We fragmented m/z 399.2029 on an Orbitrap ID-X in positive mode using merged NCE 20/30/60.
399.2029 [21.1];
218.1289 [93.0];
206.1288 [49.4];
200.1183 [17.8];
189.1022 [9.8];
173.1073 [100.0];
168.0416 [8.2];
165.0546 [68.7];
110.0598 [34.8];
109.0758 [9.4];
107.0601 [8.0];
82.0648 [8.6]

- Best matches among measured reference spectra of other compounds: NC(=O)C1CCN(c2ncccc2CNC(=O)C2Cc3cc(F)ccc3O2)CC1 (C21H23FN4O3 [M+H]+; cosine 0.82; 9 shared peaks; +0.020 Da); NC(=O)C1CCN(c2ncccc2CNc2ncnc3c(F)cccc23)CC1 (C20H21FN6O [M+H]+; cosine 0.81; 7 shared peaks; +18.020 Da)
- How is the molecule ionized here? [M+H]+
- Monoisotopic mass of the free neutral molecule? 398.1954
- Possible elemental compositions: C21H26N4O4 (+0.5 ppm), C19H28F2N4OS (+1.1 ppm), C15H27N8O3P (+3.1 ppm); 44 CHNOPSFCl formulas within 5 ppm
- What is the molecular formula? C21H26N4O4
- Peak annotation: 218.1289 C12H16N3O+, 206.1288 C11H16N3O+, 173.1073 C11H13N2+, 165.0546 C9H9O3+, 110.0598 C6H8NO+
- SMILES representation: COc1cccc(OC)c1C(=O)NCc1cccnc1N1CCC(C(N)=O)CC1
